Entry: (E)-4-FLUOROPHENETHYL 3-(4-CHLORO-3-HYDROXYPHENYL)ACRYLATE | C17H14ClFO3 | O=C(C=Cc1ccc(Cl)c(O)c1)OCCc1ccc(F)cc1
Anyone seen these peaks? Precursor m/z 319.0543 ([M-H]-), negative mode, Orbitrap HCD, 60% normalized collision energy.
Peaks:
(197.0002, 100%) (178.9897, 17%) (161.0235, 7%) (153.0105, 61%) (152.0025, 6%) (150.9948, 16%) (117.0339, 43%) (89.0390, 21%)
